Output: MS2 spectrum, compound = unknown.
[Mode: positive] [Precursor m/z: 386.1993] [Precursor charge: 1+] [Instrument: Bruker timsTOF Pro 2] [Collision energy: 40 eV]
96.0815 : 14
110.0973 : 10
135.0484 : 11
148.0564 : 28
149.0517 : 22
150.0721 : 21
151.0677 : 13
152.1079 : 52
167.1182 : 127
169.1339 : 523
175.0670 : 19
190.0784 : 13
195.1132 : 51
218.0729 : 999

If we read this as [M+H]+, the neutral should be 386.1993 - 1.0073 = 385.1920 Da.
The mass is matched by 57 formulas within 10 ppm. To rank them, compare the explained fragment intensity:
C20H24FN5O2 +1.6 ppm, 100%
C11H26F2N9O2P +1.3 ppm, 95%
C13H32N5O4PS +2.0 ppm, 94%
C23H23N5O +4.6 ppm, 94%
C13H29F2N7S2 +6.8 ppm, 94%
Preferred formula C20H24FN5O2 -- +1.6 ppm, RDBE 11, strongest fragment support.
Observed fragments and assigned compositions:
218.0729 C11H9FN3O+, loss of C9H16N2O
195.1132 C10H15N2O2+, loss of C10H10FN3
169.1339 C9H17N2O+, loss of C11H8FN3O
167.1182 C9H15N2O+, loss of C11H10FN3O
Fragment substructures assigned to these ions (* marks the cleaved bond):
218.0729 *C(=O)Nc1cc(C)n(-c2cccc(F)c2)n1
195.1132 *C(=O)N1CCC2(CCN(C)C2=O)CC1
169.1339 *N1CCC2(CC1)CCN(C)C2=O
167.1182 *N1CCC2(CC1)CCN(C)C2=O
Best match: Cc1cc(NC(=O)N2CCC3(CCN(C)C3=O)CC2)nn1-c1cccc(F)c1 [C20H24FN5O2]
